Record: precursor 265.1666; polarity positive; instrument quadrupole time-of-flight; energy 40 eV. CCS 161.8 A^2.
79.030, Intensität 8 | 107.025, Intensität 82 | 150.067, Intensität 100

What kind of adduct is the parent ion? [M+H]+. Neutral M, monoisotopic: 264.1586. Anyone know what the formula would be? C13H20N4O2. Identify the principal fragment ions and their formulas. 150.067 C7H8N3O+, 107.025 C5H3N2O+, 79.030 C4H3N2+. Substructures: amide, tertiary amine, morpholine, pyrimidine. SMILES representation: CC1(C)COCCN1CCNC(=O)c1cncnc1.
